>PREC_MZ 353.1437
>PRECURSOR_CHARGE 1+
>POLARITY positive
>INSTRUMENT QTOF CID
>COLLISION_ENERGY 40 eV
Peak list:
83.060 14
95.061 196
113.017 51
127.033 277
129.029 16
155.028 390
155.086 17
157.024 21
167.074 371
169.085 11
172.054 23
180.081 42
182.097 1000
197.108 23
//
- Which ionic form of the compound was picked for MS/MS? [M+H]+
- Formulas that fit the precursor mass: C19H26ClO2P (+1.5 ppm), C19H20N4OS (+1.8 ppm), C16H26F2O2S2 (+6.2 ppm); 78 CHNOPSFCl formulas within 10 ppm
- What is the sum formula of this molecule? C19H20N4OS
- Precursor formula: C19H21N4OS+
- Identify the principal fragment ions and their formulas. 182.097 C13H12N+; 180.081 C13H10N+; 167.074 C12H9N+; 155.028 C6H7N2OS+; 127.033 C5H7N2S+; 113.017 C4H5N2S+
- Assigned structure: CC(NC(=O)CSc1nccn1C)c1ccc(-c2ccncc2)cc1
